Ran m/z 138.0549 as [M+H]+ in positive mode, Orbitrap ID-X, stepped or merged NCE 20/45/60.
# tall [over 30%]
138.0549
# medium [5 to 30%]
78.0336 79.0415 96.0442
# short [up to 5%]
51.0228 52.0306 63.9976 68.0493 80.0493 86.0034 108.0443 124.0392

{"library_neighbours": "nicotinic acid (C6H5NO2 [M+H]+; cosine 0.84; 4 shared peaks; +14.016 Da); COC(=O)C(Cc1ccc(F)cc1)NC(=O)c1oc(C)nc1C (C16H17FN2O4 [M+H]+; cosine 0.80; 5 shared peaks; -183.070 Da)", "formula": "C7H7NO2", "fragments": "96.0442 C5H6NO+, 79.0415 C5H5N+, 78.0336 C5H4N+", "np_class": "Alkaloids / Nicotinic acid alkaloids", "smiles": "COC(=O)c1cccnc1", "name": "Methyl nicotinate", "reported_from": "Annona muricata"}
